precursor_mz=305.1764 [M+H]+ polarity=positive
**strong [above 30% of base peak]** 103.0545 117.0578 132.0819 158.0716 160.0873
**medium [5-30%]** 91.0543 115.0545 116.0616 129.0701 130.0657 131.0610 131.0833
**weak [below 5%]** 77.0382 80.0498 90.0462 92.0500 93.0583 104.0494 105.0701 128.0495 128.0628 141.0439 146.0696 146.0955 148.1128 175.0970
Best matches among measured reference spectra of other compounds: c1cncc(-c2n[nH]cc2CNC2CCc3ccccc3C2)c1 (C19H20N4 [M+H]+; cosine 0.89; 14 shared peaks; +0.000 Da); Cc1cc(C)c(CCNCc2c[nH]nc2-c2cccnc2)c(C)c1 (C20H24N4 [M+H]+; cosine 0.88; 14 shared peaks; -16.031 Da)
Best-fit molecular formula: C19H20N4
Inferred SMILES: c1ccc(C2(CNCc3c[nH]nc3-c3cccnc3)CC2)cc1
Assigned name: [(1-phenylcyclopropyl)methyl]({[3-(pyridin-3-yl)-1H-pyrazol-4-yl]methyl})amine
Which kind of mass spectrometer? Bruker timsTOF Pro 2
Energy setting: 40 eV
Collision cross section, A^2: 169.6
